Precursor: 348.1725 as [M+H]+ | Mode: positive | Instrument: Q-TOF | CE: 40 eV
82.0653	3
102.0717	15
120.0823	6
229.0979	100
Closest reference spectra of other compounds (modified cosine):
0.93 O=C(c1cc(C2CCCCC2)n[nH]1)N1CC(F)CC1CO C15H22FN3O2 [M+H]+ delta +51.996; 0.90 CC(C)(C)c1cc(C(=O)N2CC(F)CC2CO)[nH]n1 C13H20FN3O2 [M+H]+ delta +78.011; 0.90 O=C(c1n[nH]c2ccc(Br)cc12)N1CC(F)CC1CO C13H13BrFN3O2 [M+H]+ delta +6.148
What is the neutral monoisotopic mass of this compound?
347.1645
Based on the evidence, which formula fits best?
C18H22FN3O3
What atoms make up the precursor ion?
C18H23FN3O3+
Main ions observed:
120.0823 C5H11FNO+, 102.0717 C5H9FN+, 82.0653 C5H8N+
Anyone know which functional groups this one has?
amide, alcohol, benzene ring, pyrrolidine, pyrazole
Identify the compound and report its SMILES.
CC(C)c1cccc(-n2cc(O)c(C(=O)N3CC(F)CC3CO)n2)c1
